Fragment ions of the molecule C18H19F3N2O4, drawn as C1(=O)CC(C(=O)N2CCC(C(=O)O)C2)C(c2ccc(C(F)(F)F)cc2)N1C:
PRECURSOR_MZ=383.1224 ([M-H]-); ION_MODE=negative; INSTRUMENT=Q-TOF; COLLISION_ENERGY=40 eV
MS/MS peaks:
strong (>30%): 98.0247 152.0725 185.0578
medium (5-30%): 114.0565 145.0464 165.0530 282.1110 339.1316
